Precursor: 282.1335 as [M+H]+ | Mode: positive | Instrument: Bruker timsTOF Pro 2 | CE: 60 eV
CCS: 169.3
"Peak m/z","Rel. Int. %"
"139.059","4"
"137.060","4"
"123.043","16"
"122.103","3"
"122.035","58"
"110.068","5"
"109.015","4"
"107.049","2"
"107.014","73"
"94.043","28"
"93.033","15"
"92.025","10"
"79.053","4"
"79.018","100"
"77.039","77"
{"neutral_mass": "281.1263", "candidate_formulas": "C14H19NO5 (-0.4 ppm), C15H20FNOS (+4.5 ppm), C7H17ClFN9 (-6.1 ppm); 17 CHNOPSFCl formulas within 10 ppm", "formula": "C14H19NO5", "smiles": "CCCOC(=O)CNC(=O)c1cc(OC)cc(OC)c1"}
